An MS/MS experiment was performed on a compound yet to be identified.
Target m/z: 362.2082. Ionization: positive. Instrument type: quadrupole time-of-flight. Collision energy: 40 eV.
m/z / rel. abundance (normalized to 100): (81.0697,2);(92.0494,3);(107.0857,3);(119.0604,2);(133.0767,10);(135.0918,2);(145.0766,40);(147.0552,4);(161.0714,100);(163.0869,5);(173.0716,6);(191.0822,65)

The [M+H]+ assignment implies a neutral mass of 362.2082 - 1.0073 = 361.2009 Da.
Mass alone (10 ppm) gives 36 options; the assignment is C19H27N3O4, error +2.1 ppm, RDBE 8.
Proposed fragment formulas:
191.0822 C10H11N2O2+, loss of C9H17NO2
173.0716 C10H9N2O+, loss of C9H19NO3
163.0869 C9H11N2O+, loss of C10H17NO3
161.0714 C9H9N2O+, loss of C10H19NO3
147.0552 C8H7N2O+, loss of C11H21NO3
145.0766 C9H9N2+, loss of C10H19NO4
133.0767 C8H9N2+, loss of C11H19NO4
Fragment-to-structure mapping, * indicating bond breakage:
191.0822 *C(=O)c1cccnc1N1CCOCC1
163.0869 *c1cccnc1N1CCOCC1
161.0714 *c1cccnc1N1CCOCC1
These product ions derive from O=C(NC1CCOC2(CCOCC2)C1)c1cccnc1N1CCOCC1, molecular formula C19H27N3O4.
